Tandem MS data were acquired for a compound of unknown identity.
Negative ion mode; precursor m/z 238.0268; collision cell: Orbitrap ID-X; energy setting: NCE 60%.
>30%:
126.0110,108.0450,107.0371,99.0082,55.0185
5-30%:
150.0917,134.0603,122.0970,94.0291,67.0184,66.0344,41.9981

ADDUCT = [M-H]-
NEUTRAL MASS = 239.0349
FORMULA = C11H10ClNO3
RDBE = 7
SMILES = O=C(O)C1CC(=O)N(c2cccc(Cl)c2)C1
